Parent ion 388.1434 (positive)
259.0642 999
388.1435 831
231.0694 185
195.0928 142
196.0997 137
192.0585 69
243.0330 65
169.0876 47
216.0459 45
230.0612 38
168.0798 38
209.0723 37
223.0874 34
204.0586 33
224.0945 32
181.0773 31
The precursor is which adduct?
[M+H]+
Elemental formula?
C20H22ClN3O3
Tentative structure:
Cc1ccc(-n2ncc(C(=O)N3CCC(C(=O)O)CC3)c2C2CC2)cc1Cl
Instrument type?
Bruker timsTOF Pro 2
Collision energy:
20/40/60 eV combined
Collision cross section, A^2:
196.3
